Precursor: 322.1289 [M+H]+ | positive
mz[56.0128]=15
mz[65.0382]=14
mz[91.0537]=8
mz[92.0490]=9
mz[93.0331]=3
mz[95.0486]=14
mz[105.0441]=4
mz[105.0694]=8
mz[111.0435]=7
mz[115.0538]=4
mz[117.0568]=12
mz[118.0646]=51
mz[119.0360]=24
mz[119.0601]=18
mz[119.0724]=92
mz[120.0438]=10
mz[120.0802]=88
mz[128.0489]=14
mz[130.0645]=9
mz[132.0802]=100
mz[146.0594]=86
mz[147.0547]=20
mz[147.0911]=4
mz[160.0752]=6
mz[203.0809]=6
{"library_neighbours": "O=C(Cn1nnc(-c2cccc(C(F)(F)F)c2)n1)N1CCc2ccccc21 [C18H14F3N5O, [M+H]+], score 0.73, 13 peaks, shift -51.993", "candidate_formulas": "C8H21ClFN5O5 (+0.3 ppm), C9H16F5N5O2 (-2.5 ppm), C17H15N5O2 (-3.0 ppm); 22 CHNOPSFCl formulas within 5 ppm", "formula": "C17H15N5O2", "precursor_ion": "C17H16N5O2+", "fragments": "146.0594 C9H8NO+, 132.0802 C9H10N+, 120.0802 C8H10N+, 119.0724 C8H9N+, 118.0646 C8H8N+", "groups": "amide; benzene ring", "smiles": "O=C(Cn1nnn(-c2ccccc2)c1=O)N1CCc2ccccc21", "instrument": "Orbitrap ID-X", "collision_energy": "NCE 60%"}
